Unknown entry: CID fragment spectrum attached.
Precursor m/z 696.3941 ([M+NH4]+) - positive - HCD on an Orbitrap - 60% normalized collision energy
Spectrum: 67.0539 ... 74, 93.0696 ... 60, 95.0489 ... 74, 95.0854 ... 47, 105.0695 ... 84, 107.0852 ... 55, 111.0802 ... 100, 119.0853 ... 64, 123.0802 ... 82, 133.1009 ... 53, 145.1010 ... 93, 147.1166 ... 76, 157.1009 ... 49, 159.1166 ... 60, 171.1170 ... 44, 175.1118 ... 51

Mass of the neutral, [M+NH4]+ basis: 696.3941 - 18.0338 = 678.3603 Da
Accurate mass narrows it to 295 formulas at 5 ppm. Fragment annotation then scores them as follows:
C33H46N10O6 +0.1 ppm, 100%
C42H56Cl2O3 -0.6 ppm, 100%
C36H54O12 -1.8 ppm, 100%
Rather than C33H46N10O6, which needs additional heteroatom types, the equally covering C36H54O12 is selected (-1.8 ppm, RDBE 10).
Interpreting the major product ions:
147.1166 C11H15+, loss of C25H43NO12
145.1010 C11H13+, loss of C25H45NO12
123.0802 C8H11O+, loss of C28H47NO11
111.0802 C7H11O+, loss of C29H47NO11
105.0695 C8H9+, loss of C28H49NO12
Classify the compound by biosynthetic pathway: Terpenoids > Triterpenoids
Identified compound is arvenin III; C36H54O12; C1C=C2C(CC(OC3OC(CO)C(O)C(O)C3O)C(=O)C2(C)C)C2(C)C(=O)CC3(C)C(C(C)(O)C(=O)C=CC(C)(C)O)C(O)CC3(C)C12
Because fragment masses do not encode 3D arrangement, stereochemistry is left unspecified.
